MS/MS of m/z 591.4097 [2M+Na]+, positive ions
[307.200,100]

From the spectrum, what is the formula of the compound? C15H28N2O3. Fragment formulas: 307.200 C15H28N2NaO3+. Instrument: Bruker timsTOF Pro 2. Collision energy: 20 eV. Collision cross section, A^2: 250.1.
